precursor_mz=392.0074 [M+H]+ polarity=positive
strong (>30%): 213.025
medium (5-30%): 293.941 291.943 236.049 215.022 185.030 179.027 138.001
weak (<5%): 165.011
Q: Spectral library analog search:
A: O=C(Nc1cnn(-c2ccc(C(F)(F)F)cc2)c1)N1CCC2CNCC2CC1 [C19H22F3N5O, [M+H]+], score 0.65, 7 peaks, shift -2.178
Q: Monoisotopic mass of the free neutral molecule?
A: 390.9990
Q: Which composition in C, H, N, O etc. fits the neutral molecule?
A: C16H14BrN3O2S
Q: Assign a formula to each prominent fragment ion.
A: 291.943 C12H7BrNOS+; 236.049 C10H10N3O2S+; 185.030 C11H7NS+
Q: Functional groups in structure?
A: amide; lactam; benzene ring; pyridine; piperazine; aryl bromide
Q: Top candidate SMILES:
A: O=C1CN(C(=O)c2cccnc2Sc2ccc(Br)cc2)CCN1
Q: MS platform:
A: Bruker timsTOF Pro 2
Q: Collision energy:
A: 40 eV
Q: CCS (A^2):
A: 182.3
